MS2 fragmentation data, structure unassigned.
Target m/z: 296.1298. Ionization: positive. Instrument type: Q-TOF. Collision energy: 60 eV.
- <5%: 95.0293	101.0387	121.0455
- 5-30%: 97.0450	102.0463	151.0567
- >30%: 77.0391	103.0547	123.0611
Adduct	[M+H]+
Fragments	151.0567 C9H8FO+; 123.0611 C8H8F+; 103.0547 C8H7+; 102.0463 C8H6+; 77.0391 C6H5+
Formula	C15H18FNO4
Rdbe	7
Groups	carboxylic acid, amide, alcohol, benzene ring, piperidine, aryl fluoride
Name	1-(4-fluoro-3,5-dimethylbenzoyl)-4-hydroxypiperidine-4-carboxylic acid
Smiles	Cc1cc(C(=O)N2CCC(O)(C(=O)O)CC2)cc(C)c1F
